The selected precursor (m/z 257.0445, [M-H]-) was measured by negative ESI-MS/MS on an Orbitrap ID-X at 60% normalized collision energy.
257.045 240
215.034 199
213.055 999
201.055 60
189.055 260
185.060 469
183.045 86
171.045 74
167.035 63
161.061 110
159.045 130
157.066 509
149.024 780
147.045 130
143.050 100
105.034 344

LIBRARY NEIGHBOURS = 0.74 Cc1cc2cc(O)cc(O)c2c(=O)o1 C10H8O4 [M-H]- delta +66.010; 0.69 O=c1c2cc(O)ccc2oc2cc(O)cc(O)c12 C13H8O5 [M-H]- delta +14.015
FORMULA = C14H10O5
FRAGMENTS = 215.034 C12H7O4-; 213.055 C13H9O3-; 201.055 C12H9O3-; 185.060 C12H9O2-; 183.045 C12H7O2-
NAME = Norlichexanthone
SMILES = Cc1cc(O)cc2oc3cc(O)cc(O)c3c(=O)c12
REPORTED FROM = Penicillium griseofulvum, Penicillium concentricum and 1 more
